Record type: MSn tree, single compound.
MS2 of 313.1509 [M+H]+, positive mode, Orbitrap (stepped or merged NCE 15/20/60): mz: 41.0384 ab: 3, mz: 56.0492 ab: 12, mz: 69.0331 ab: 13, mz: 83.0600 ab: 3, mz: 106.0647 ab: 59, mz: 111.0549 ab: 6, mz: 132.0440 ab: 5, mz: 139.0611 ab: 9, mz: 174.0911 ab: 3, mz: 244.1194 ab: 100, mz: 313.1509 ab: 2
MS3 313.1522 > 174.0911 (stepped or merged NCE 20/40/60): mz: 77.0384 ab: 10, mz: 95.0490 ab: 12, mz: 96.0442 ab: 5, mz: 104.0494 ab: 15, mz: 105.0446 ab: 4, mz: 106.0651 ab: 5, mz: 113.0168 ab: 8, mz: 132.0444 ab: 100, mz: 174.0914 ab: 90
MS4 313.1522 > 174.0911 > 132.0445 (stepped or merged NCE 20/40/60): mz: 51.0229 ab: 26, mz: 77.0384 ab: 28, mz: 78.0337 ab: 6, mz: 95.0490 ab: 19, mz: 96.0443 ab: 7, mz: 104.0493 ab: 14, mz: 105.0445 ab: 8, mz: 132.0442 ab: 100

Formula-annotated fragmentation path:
C14H17N8O+ -(C3H5N7)-> C11H12NO+ -(C3H6)-> C8H6NO+
- Predicted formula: C14H16N8O
- What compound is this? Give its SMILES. O=C(CCCn1cnnn1)Nc1ccc(Cn2cncn2)cc1
